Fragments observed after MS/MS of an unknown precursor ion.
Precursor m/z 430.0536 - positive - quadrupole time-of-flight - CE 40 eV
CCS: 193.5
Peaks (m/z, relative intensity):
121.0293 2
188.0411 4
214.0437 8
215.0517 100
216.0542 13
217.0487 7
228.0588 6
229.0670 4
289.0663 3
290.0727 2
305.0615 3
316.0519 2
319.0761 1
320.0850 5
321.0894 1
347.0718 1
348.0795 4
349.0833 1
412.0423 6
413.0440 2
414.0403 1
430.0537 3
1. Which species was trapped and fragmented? [M+H]+
2. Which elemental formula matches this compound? C19H15N3O5S2
3. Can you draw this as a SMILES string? COc1ccc(C(=O)O)cc1S(=O)(=O)Nc1ccc(-c2cn3ccsc3n2)cc1
